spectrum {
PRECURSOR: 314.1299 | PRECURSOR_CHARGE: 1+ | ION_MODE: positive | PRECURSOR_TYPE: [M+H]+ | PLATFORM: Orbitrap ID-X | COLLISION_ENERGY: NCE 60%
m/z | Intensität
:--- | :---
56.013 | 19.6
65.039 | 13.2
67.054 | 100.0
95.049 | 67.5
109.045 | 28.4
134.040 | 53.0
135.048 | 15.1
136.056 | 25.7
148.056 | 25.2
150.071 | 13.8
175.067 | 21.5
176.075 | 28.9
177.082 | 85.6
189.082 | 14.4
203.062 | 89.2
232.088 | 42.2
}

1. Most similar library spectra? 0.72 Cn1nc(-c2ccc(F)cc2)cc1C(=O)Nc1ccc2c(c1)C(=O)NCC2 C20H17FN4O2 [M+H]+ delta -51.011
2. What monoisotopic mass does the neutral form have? 313.1227
3. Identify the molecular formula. C17H16FN3O2
4. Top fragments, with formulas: 232.088 C12H11FN3O+, 203.062 C11H8FN2O+, 177.082 C10H10FN2+, 176.075 C10H9FN2+, 175.067 C10H8FN2+, 109.045 C7H6F+, 95.049 C6H7O+, 67.054 C5H7+
5. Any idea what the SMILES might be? Cn1nc(-c2ccc(F)cc2)cc1C(=O)NCCc1ccoc1
